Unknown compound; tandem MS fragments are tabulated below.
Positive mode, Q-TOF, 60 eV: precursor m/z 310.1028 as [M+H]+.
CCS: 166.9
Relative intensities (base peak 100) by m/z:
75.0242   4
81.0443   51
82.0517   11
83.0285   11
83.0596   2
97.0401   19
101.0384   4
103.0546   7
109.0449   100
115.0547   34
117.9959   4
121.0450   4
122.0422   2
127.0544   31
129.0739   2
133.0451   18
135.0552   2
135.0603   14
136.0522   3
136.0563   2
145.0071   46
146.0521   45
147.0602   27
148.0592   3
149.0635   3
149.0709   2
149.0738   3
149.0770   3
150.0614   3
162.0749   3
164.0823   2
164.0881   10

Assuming [M+H]+, what neutral mass results? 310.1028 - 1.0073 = 309.0955 Da.
There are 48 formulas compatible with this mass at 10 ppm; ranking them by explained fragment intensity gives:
C14H16FN3O2S +2.6 ppm, 100%
C9H11F4N7O -1.9 ppm, 88%
C12H10F3N7 +1.8 ppm, 86%
C14H19N3OS2 -4.6 ppm, 84%
Fragment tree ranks C14H16FN3O2S first (+2.6 ppm, RDBE 8).
Identify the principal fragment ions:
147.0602 C10H8F+, loss of C4H9N3O2S
146.0521 C10H7F+, loss of C4H10N3O2S
145.0071 C4H5N2O2S+, loss of C10H12FN
135.0603 C9H8F+, loss of C5H9N3O2S
133.0451 C9H6F+, loss of C5H11N3O2S
127.0544 C10H7+, loss of C4H10FN3O2S
115.0547 C9H7+, loss of C5H10FN3O2S
109.0449 C7H6F+, loss of C7H11N3O2S; fluorobenzyl
81.0443 C4H5N2+, loss of C10H12FNO2S
Explained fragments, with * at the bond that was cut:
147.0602 *CCC(C*)c1cccc(F)c1
145.0071 *S(=O)(=O)c1cnn(C)c1
109.0449 *C(*)c1cccc(F)c1
81.0443 *c1cnn(C)c1
Structure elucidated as Cn1cc(S(=O)(=O)N2CCC(c3cccc(F)c3)C2)cn1; its formula is C14H16FN3O2S.
Stereochemistry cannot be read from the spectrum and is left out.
